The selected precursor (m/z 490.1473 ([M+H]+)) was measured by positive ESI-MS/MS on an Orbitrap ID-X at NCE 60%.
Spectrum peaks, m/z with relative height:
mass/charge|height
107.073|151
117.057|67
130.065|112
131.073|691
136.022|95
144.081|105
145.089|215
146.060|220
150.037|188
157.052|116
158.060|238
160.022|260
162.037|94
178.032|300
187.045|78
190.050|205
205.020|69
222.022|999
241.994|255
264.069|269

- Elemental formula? C23H27N3O5S2
- Suggested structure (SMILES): CCCS(=O)(=O)c1c(S(=O)(=O)CCC)c(C(=O)NN=Cc2ccccc2)n2cccc(C)c12
